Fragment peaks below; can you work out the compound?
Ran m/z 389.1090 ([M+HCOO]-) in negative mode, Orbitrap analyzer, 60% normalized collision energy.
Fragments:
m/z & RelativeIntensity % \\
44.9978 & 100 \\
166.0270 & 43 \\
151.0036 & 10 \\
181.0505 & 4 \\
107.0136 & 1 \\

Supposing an [M+HCOO]- ion, M works out to 389.1090 - 44.9982 = 344.1108 Da.
Against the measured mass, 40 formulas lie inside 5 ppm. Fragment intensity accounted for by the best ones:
C15H20O9 +0.2 ppm, 100%
C10H17N8O4P -0.7 ppm, 100%
C16H24O4S2 -2.3 ppm, 100%
C16H16N4O5 -3.7 ppm, 100%
C12H12N10O3 +4.1 ppm, 100%
Equal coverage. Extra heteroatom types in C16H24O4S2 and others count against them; C15H20O9 stands (+0.2 ppm, RDBE 6).
So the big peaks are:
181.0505 C9H9O4-, loss of C7H12O7
166.0270 C8H6O4-, loss of C8H15O7
44.9978 CHO2-, loss of C15H20O9
These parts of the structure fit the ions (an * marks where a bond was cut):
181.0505 *Oc1ccc(C(=O)OC)cc1OC
Which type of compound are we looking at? Tannins
Matched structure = Methyl vanillate glucoside, C15H20O9, COC(=O)c1ccc(OC2OC(CO)C(O)C(O)C2O)c(OC)c1
